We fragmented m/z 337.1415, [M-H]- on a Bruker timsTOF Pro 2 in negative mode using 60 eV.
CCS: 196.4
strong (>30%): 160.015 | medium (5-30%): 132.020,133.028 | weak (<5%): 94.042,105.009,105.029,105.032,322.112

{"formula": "C17H18N6O2", "smiles": "Cc1noc2ncc(NC(=O)C3CCN(c4cnccn4)CC3)cc12"}
